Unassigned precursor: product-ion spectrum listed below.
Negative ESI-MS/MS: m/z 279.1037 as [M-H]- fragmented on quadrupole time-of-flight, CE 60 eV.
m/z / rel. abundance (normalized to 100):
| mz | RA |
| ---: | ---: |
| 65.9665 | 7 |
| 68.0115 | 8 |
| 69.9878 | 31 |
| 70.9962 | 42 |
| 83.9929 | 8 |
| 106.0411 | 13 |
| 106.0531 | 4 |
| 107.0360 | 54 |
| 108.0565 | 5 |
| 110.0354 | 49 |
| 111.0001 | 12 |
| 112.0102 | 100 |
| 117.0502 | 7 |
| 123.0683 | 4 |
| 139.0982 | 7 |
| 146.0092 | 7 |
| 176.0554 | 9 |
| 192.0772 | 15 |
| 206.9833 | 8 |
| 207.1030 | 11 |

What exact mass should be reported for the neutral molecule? 280.1106
Ion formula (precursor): C11H15N6OS-
Which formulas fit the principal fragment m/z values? 139.0982 C6H11N4-; 123.0683 C5H7N4-; 112.0102 C4H4N2S-; 111.0001 C4H3N2S-; 108.0565 C5H6N3-; 106.0411 C5H4N3-; 83.9929 C3H2NS-
What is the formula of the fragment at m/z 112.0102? C4H4N2S-
Which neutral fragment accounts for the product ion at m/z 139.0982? C5H4N2OS
Molecular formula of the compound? C11H16N6OS
Hydrogen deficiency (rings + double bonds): 7
Moieties: urea, thiazole
Structure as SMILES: c1(C)csc(NC(=O)N(C)Cc2nnc(C)n2C)n1
